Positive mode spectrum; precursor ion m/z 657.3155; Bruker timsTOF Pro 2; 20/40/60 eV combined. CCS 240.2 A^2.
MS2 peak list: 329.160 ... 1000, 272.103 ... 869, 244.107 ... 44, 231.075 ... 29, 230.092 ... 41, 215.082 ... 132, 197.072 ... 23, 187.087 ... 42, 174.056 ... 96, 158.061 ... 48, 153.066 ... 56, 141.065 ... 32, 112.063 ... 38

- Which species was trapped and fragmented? [2M+H]+
- Formula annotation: C17H20N4O3
- Elemental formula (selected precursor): C34H41N8O6+
- Fragment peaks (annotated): 329.160 C17H21N4O3+; 272.103 C14H14N3O3+; 215.082 C12H11N2O2+; 158.061 C10H8NO+; 153.066 C7H9N2O2+
- Top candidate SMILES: Cn1c(CNc2ccccc2C(=O)NC2CC2)cc(=O)n(C)c1=O
